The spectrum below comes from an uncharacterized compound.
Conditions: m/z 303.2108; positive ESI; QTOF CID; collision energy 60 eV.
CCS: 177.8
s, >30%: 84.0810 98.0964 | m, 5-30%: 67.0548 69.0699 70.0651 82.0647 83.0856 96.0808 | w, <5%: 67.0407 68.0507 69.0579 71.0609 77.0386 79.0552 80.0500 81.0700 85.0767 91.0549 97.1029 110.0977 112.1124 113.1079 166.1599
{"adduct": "[M+H]+", "neutral_mass": "302.2028", "fragments": "98.0964 C6H12N+, 96.0808 C6H10N+, 84.0810 C5H10N+, 83.0856 C6H11+, 82.0647 C5H8N+, 70.0651 C4H8N+, 69.0699 C5H9+, 67.0548 C5H7+", "formula": "C15H30N2O2S", "smiles": "CS(=O)(=O)NC1CCCN(CCC2CCCCCC2)C1"}
